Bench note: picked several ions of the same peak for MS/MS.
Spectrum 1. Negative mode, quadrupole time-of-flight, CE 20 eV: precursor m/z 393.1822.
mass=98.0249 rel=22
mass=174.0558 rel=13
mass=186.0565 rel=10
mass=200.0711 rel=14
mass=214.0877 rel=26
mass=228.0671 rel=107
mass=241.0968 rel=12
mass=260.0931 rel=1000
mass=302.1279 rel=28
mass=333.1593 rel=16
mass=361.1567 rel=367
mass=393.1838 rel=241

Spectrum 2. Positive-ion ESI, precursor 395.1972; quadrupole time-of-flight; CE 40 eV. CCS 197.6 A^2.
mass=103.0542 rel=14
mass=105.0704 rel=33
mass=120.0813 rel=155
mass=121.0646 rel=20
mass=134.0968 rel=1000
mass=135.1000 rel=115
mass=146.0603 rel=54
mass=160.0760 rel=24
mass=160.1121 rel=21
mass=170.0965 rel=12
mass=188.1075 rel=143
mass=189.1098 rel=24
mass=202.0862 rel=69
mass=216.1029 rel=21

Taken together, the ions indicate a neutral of 394.1895 from 393.1822 as [M-H]-, 394.1899 from 395.1972 as [M+H]+.
{"formula": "C23H26N2O4", "fragments": "from the [M-H]- precursor, 361.1567 C22H21N2O3-; 260.0931 C14H14NO4-; 228.0671 C13H10NO3-", "smiles": "COC(=O)C(Cc1ccccc1)NC(=O)C1CC(=O)N(c2cccc(C)c2C)C1"}
